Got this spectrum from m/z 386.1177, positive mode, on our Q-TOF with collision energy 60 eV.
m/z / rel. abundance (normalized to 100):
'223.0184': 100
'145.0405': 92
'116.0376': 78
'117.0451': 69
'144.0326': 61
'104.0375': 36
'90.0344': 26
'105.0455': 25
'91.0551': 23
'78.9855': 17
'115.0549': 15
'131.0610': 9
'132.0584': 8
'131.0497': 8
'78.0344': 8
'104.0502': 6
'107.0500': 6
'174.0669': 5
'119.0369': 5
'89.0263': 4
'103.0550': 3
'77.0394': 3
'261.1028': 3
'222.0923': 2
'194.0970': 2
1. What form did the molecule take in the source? [M+H]+
2. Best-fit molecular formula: C19H19N3O4S
3. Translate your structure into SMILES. COc1cccc(C2(NC(=O)c3nc(S(C)(=O)=O)n4ccccc34)CC2)c1
